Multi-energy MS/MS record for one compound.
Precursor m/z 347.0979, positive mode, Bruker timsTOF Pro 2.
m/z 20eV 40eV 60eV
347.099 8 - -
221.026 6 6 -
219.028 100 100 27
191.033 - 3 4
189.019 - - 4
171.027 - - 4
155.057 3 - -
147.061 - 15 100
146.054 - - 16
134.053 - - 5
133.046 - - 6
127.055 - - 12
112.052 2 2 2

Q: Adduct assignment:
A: [M+H]+
Q: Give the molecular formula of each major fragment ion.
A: 219.028 C12H8FOS+
Q: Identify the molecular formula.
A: C16H15FN4O2S
Q: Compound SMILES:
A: c1c(C(=O)NCCc2n[nH]c(=O)[nH]2)sc(C)c1-c1ccc(F)cc1
